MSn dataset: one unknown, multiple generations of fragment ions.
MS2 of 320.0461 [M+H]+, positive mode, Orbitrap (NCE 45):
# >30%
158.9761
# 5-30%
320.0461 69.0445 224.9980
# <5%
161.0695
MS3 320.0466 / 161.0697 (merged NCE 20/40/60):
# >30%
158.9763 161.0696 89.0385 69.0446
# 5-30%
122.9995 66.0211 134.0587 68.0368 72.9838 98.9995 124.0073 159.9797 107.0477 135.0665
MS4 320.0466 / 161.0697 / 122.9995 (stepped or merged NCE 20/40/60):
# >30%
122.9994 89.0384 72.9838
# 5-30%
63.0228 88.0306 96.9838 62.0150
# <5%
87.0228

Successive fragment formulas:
C14H12Cl2N5+, minus C7H5Cl2 gives C7H7N5+
{"formula": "C14H11Cl2N5", "smiles": "c1c(NCc2ccc(Cl)cc2Cl)ncnc1-n1ccnc1"}
